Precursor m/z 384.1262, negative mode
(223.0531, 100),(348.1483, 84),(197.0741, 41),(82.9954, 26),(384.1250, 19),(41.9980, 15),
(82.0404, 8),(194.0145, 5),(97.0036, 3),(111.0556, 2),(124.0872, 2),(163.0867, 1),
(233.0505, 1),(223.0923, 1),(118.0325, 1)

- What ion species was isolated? [M+Cl]-
- Possible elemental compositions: C13H27ClF3N3S (+0.5 ppm), C16H23N5O2S (-1.3 ppm), C16H29ClNO3P (-1.6 ppm), C14H17F2N9 (-2.0 ppm), C18H24ClN3O2 (+3.1 ppm); 25 CHNOPSFCl formulas within 5 ppm
- Formula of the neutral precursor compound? C16H23N5O2S
- Which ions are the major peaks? 348.1483 C16H22N5O2S-; 41.9980 CNO-
- Neutral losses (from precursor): ClH (hydrogen chloride) to 348.1483
- Diagnostic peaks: 41.9980 = cyanate
- Total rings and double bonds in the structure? 8
- Predicted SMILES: CCCn1nccc1NC(=O)NC(CC)C(=O)NCc1cccs1
- Instrument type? Orbitrap ID-X
- Which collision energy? NCE 15/20/60 merged
